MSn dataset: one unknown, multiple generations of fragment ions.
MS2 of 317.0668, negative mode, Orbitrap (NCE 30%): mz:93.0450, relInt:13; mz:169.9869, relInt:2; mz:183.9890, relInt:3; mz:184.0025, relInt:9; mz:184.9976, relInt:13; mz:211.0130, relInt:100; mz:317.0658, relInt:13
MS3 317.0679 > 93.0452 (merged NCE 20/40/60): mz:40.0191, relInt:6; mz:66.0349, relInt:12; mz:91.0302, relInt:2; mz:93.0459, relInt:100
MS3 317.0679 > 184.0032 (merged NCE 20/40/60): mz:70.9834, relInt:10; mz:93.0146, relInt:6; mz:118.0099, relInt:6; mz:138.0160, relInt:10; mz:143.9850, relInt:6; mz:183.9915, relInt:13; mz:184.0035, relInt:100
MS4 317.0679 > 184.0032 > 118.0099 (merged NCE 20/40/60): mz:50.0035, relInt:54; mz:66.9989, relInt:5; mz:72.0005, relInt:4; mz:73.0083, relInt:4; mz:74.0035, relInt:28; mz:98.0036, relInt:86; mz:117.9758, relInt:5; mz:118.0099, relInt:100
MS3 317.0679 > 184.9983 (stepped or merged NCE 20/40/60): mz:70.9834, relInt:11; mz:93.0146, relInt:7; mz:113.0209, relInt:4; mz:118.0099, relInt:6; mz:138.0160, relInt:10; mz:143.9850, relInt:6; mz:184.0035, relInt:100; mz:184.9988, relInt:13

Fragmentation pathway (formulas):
C15H11F2N4S- -(C10H6F2N2S)-> C5H5N2-
C15H11F2N4S- -(C7H7N3)-> C8H4F2NS-
C15H11F2N4S- -(C8H8N2)-> C7H3F2N2S-
What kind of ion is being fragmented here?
[M-H]-
Best-fit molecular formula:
C15H12F2N4S
Any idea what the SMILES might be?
Fc1cc(F)c2nc(NC3CN(c4ccccn4)C3)sc2c1
